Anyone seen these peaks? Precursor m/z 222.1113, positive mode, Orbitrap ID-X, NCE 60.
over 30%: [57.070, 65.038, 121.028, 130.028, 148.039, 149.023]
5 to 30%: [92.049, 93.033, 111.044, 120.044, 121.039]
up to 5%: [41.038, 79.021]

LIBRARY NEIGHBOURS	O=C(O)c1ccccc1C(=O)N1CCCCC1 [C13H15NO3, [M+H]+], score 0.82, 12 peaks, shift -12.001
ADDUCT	[M+H]+
NEUTRAL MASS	221.1052
FORMULA	C12H15NO3
FRAGMENTS	149.023 C8H5O3+; 148.039 C8H6NO2+; 130.028 C8H4NO+; 121.028 C7H5O2+; 120.044 C7H6NO+; 93.033 C6H5O+; 92.049 C6H6N+; 57.070 C4H9+
SMILES	CC(C)(C)NC(=O)c1ccccc1C(=O)O
